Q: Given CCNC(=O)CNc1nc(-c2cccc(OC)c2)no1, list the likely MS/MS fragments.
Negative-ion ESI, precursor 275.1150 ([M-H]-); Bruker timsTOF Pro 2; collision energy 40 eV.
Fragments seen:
mass/charge, INTENSITY, assignment
126.0673, 999, 
118.0305, 991, 
98.0366, 877, C3H4N3O-
104.0384, 760, 
132.0333, 633, C7H4N2O-
187.0386, 613, 
127.0522, 144, 
202.0624, 112, C10H8N3O2-
189.0549, 87, 
86.0633, 75, C4H8NO-
188.0474, 66, C9H6N3O2-
99.0560, 61, C4H7N2O-
99.0191, 49, 
190.0655, 40, 
90.0366, 30, 
Ion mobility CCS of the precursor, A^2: 171.7
